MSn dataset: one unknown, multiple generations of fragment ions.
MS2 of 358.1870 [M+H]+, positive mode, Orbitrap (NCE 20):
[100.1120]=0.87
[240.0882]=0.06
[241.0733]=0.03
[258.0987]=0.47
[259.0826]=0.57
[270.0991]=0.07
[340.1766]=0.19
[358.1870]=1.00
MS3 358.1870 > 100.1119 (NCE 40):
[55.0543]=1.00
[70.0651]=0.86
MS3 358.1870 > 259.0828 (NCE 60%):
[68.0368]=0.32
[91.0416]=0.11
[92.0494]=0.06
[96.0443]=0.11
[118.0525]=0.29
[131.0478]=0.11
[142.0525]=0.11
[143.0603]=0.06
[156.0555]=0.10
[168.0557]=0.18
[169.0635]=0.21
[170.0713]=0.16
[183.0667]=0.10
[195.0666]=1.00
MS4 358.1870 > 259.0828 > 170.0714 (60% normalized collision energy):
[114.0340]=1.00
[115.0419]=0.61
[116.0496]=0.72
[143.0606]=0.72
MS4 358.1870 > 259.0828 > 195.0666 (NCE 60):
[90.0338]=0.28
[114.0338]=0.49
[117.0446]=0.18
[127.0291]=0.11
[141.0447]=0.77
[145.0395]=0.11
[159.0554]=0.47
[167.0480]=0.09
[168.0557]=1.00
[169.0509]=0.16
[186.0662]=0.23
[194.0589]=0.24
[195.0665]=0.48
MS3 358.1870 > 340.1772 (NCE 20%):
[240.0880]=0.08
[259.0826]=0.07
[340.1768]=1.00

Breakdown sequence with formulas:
C18H24N5O3+ -(C12H10N4O3)-> C6H14N+
C18H24N5O3+ -(H2O)-> C18H22N5O2+
Q: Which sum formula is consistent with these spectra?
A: C18H23N5O3
Q: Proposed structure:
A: c1(-n2nc(C(=O)NC(CO)C(C)(C)C)c3c2C2CC2C3)c[n+]([O-])ccn1
Q: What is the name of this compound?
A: Olorinab
